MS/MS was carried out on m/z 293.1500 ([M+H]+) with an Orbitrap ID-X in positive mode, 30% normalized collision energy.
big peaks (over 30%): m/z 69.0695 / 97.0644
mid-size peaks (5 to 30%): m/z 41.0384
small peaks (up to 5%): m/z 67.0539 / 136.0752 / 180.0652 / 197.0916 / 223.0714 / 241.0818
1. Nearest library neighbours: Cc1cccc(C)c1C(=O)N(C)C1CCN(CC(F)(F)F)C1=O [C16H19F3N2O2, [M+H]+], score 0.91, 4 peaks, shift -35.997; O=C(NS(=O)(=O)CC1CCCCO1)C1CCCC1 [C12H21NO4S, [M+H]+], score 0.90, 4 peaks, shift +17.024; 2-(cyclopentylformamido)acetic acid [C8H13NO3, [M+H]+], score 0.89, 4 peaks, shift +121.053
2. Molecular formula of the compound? C15H20N2O4
3. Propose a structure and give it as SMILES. CCC1(C(=O)N2CCC(c3cc(C(=O)O)on3)CC2)CC1
